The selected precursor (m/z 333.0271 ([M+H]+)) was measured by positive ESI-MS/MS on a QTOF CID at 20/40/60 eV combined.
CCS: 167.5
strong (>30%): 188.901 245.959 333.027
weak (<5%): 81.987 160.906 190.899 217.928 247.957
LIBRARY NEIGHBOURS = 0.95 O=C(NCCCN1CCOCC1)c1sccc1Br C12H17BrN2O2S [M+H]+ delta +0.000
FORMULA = C12H17BrN2O2S
PRECURSOR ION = C12H18BrN2O2S+
FRAGMENTS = 245.959 C8H9BrNOS+, 217.928 C6H5BrNOS+, 188.901 C5H2BrOS+, 160.906 C4H2BrS+
NEUTRAL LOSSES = C4H9NO (morpholine) to 245.959
NAME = 5-bromo-N-[3-(morpholin-4-yl)propyl]thiophene-3-carboxamide
SMILES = O=C(NCCCN1CCOCC1)c1csc(Br)c1
